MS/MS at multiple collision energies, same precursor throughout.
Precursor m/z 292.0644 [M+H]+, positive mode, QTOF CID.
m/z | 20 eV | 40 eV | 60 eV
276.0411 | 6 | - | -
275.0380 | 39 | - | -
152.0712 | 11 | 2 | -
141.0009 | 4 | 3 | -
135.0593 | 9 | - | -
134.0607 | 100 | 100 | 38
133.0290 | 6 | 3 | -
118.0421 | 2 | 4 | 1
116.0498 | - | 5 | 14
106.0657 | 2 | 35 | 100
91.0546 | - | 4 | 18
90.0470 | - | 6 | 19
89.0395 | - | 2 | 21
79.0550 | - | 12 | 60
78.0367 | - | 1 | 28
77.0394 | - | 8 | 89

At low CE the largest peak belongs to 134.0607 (C8H8NO+); by high CE, 106.0657 (C7H8N+) is largest.
FRAGMENTS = 275.0380 C14H11O4S+, 134.0607 C8H8NO+, 116.0498 C8H6N+, 106.0657 C7H8N+, 91.0546 C7H7+, 90.0470 C7H6+, 89.0395 C7H5+, 79.0550 C6H7+
FORMULA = C14H13NO4S
SMILES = Oc1ccc(S(=O)(=O)Cc2cccc(C(N)=O)c2)cc1
